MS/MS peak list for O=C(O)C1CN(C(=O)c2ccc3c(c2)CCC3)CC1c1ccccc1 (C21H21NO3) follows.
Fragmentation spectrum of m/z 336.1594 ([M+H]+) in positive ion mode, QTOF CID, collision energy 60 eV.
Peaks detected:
30-100%: 91.055 / 115.055 / 117.071 / 145.066. 5-30%: 128.063 / 129.070. 0-5%: 127.055.
Ion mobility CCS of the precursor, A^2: 184.3
